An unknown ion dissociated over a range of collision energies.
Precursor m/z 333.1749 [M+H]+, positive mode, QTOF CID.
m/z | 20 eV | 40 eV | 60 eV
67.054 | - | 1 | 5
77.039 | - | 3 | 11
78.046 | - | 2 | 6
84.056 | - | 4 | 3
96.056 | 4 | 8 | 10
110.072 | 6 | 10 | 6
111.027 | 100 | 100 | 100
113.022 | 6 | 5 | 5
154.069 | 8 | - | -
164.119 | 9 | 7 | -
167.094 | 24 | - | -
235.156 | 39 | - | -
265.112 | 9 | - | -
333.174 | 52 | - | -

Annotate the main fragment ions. 235.156 C12H19N4O+; 167.094 C7H11N4O+; 111.027 C6H7S+; 110.072 C5H8N3+; 96.056 C4H6N3+
Deduce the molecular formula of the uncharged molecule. C17H24N4OS
SMILES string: Cc1ccsc1CN(C)CC(=O)Nc1ccnn1C1CCCC1
Identify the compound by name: N-(1-cyclopentyl-1H-pyrazol-5-yl)-2-{methyl[(3-methylthiophen-2-yl)methyl]amino}acetamide
